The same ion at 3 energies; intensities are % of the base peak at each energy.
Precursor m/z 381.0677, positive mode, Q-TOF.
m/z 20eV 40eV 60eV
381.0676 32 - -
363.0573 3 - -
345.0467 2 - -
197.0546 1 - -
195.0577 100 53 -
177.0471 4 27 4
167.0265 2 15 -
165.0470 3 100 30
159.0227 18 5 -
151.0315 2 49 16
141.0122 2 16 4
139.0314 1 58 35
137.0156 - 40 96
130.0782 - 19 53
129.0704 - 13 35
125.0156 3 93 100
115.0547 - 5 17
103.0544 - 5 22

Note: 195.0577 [C11H12ClO+] is the top peak at low CE, replaced by 125.0156 [C7H6Cl+] once the energy is high.
adduct	[M+H]+
fragments	195.0577 C11H12ClO+; 177.0471 C11H10Cl+; 167.0265 C9H8ClO+; 165.0470 C10H10Cl+; 151.0315 C9H8Cl+; 141.0122 C5H5N2OS+; 139.0314 C8H8Cl+; 137.0156 C8H6Cl+
formula	C17H17ClN2O4S
smiles	O=C(O)c1csc(CNC(=O)C2(c3ccc(Cl)cc3)CCOCC2)n1
